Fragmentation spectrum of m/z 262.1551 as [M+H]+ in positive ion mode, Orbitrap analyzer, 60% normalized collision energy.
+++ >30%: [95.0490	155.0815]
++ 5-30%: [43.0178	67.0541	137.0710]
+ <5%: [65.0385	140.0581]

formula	C14H19N3O2
smiles	Cc1ccc(CN(C)C(=O)c2cc(C(C)C)[nH]n2)o1
